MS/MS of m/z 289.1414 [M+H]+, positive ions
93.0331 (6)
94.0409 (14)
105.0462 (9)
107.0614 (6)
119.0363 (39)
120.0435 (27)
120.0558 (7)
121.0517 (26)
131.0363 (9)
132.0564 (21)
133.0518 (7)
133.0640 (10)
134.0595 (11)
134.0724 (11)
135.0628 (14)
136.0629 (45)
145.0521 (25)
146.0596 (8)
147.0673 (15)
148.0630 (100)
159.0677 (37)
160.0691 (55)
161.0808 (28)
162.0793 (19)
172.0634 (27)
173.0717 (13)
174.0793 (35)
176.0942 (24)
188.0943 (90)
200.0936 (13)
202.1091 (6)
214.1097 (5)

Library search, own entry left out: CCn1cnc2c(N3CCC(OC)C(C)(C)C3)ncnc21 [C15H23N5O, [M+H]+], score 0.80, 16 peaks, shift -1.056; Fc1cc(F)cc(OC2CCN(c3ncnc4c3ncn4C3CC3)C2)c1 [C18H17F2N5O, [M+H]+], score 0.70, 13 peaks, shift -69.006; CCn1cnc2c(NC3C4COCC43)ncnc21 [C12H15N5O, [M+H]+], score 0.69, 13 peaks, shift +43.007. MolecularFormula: C13H16N6O2. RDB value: 9. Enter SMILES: O=C1CN(c2ncnc3c2ncn3C2CC2)CC(CO)N1. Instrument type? Bruker timsTOF Pro 2. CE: 60 eV. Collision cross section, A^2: 166.9.
